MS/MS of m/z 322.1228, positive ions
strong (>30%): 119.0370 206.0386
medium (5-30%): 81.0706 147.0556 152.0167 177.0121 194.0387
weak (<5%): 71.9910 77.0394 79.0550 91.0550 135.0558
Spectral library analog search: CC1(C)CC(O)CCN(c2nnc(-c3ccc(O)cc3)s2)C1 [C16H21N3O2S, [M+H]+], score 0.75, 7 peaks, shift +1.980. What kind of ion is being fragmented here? [M+H]+. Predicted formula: C15H19N3O3S. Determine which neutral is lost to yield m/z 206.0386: C6H12O2. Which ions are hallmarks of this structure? 77.0394 = phenyl. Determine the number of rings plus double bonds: 8. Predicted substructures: phenol; alcohol; benzene ring. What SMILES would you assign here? Oc1ccc(-c2nnc(NCCC3(O)CCOCC3)s2)cc1. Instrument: Bruker timsTOF Pro 2. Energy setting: 40 eV. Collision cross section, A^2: 179.8.
